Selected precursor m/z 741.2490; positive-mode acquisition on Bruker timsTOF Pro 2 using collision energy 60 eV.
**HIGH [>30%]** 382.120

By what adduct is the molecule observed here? [2M+Na]+
Calc. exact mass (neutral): 359.1304
Empirical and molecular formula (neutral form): C18H21N3O3S
